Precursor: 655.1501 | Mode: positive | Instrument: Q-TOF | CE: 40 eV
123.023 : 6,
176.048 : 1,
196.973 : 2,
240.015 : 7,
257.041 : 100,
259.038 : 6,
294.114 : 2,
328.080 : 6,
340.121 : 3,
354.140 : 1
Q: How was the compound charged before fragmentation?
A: [2M+H]+
Q: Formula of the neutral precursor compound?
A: C13H17N3O3S2
Q: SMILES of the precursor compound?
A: CCNC(=O)NCCNS(=O)(=O)c1csc2ccccc12
Q: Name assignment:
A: 1-[2-(1-benzothiophene-3-sulfonamido)ethyl]-3-ethylurea
